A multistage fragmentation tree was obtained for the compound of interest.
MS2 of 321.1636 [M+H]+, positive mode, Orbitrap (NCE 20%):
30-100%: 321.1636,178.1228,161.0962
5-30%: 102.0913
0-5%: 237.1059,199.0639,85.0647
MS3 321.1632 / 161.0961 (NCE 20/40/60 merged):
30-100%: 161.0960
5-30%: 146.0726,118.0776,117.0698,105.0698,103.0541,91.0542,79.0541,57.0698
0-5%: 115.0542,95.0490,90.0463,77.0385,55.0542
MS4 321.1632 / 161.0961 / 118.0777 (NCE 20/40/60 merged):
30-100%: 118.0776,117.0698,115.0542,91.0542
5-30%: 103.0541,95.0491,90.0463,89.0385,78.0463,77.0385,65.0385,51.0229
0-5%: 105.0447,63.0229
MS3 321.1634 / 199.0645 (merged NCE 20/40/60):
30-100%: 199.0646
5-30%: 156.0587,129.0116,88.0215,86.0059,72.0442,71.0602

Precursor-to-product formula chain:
C17H25N2O2S+, minus C6H12N2OS gives C11H13O+, minus C2H3O gives C9H10+
{"formula": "C17H24N2O2S", "smiles": "O=C(NC(=S)NCC1CCCO1)c1ccc(C(C)(C)C)cc1", "name": "4-tert-butyl-N-{[(tetrahydro-2-furanylmethyl)amino]carbonothioyl}benzamide"}
